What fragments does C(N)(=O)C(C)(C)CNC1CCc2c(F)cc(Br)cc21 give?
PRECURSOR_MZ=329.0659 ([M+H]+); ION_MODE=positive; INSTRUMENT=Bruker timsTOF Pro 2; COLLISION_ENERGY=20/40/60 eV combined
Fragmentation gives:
72.0810(4) = C4H10N+ | 100.0759(58) = C5H10NO+ | 117.1025(29) = C5H13N2O+ | 133.0453(31) = C9H6F+ | 134.0530(100) = C9H7F+ | 212.9713(54) = C9H7BrF+ | 329.0660(20) = C14H19BrFN2O+
